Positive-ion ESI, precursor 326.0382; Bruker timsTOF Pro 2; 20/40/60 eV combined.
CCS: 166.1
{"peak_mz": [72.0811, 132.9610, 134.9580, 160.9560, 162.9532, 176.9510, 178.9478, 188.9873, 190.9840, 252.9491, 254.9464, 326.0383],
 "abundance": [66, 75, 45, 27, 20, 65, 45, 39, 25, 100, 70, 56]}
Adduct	[M+H]+
Formula	C12H17Cl2NO3S
Rdbe	4
Smiles	CCOc1cc(Cl)c(S(=O)(=O)N(CC)CC)cc1Cl
